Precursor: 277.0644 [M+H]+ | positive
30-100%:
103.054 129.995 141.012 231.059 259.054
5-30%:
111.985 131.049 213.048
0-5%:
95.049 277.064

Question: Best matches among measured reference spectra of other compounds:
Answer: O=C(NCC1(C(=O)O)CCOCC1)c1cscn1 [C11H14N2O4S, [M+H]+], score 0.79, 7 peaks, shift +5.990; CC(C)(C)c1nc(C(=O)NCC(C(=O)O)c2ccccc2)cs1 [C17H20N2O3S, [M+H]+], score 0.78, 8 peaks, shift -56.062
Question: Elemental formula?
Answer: C13H12N2O3S
Question: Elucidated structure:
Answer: C(CNC(=O)c1cscn1)(C(=O)O)c1ccccc1
Question: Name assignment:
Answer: 2-phenyl-3-[(1,3-thiazol-4-yl)formamido]propanoic acid
Question: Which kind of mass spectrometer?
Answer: Orbitrap ID-X
Question: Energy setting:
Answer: stepped or merged NCE 15/20/60
